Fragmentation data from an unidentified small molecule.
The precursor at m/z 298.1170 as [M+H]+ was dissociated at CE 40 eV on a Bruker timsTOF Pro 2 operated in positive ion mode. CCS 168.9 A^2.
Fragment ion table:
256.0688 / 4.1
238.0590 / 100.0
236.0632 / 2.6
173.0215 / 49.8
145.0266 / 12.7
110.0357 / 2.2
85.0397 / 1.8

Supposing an [M+H]+ ion, M works out to 298.1170 - 1.0073 = 297.1097 Da.
Searched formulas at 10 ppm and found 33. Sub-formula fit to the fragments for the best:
C14H14F3N3O +2.8 ppm, 100%
C12H11N9O +3.6 ppm, 98%
C8H16FN5O6 +4.2 ppm, 100%
C16H15N3O3 -5.4 ppm, 98%
C7H11F4N9 +8.0 ppm, 100%
Same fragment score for C14H14F3N3O and C7H11F4N9; reported formula C14H14F3N3O (error +2.8 ppm, RDBE 8).
Breaking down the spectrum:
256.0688 C11H9F3N3O+, loss of propene (C3H6)
238.0590 C11H7F3N3+, loss of C3H8O
173.0215 C8H4F3O+, loss of C6H11N3
145.0266 C7H4F3+, loss of C7H11N3O
Annotation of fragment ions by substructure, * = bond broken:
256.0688 *n1nccc1NC(=O)c1cccc(C(F)(F)F)c1
173.0215 *C(=O)c1cccc(C(F)(F)F)c1
145.0266 *c1cccc(C(F)(F)F)c1
Best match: N-[1-(propan-2-yl)-1H-pyrazol-5-yl]-3-(trifluoromethyl)benzamide (C14H14F3N3O), SMILES CC(C)n1nccc1NC(=O)c1cccc(C(F)(F)F)c1
